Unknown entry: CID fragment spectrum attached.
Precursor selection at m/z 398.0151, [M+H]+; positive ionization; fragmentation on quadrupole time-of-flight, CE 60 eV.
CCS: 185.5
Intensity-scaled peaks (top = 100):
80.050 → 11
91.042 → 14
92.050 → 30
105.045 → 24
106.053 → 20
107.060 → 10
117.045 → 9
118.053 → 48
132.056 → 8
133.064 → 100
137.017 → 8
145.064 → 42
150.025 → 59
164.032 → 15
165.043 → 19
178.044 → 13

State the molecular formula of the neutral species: C14H12ClN5O3S2. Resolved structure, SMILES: CSc1nnnn1-c1cccc(NS(=O)(=O)c2cccc(Cl)c2O)c1. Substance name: 3-chloro-2-hydroxy-N-{3-[5-(methylsulfanyl)-1H-1,2,3,4-tetrazol-1-yl]phenyl}benzene-1-sulfonamide.
